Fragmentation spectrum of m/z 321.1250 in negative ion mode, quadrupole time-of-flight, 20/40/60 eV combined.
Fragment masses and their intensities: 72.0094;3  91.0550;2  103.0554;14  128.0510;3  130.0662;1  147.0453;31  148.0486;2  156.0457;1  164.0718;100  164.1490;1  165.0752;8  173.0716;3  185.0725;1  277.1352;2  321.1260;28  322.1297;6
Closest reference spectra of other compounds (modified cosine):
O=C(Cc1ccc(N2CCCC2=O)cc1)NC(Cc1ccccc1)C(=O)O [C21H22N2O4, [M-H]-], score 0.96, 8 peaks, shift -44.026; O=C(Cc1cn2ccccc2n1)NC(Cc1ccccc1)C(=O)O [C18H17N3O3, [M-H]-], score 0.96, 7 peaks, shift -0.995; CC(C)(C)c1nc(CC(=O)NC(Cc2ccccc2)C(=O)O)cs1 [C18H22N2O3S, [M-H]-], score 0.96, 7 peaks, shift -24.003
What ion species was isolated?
[M-H]-
Possible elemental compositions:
C19H18N2O3 (+1.7 ppm), C8H20F2N4O7 (+7.0 ppm), C12H23FN4OS2 (+7.9 ppm), C15H14N8O (+10.0 ppm); 48 CHNOPSFCl formulas within 10 ppm
Molecular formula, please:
C19H18N2O3
Annotate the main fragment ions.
173.0716 C10H9N2O-; 164.0718 C9H10NO2-; 147.0453 C9H7O2-; 103.0554 C8H7-; 72.0094 C2H2NO2-
Sum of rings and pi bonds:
12
Which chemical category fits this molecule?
Organic acids and derivatives / Carboxylic acids and derivatives
Record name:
indole-3-acetyl-phenylalanine
Deduced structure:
O=C(Cc1c[nH]c2ccccc12)NC(Cc1ccccc1)C(=O)O
